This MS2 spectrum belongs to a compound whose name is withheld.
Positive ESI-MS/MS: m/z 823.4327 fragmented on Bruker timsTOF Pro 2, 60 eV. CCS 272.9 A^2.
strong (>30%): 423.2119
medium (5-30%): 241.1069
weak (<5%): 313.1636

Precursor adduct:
[2M+Na]+
Suggest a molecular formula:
C20H28N6O3
Output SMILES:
CC(=O)NCC1CCn2ncc(C(=O)NC(c3nc(C4CC4)no3)C(C)C)c2C1
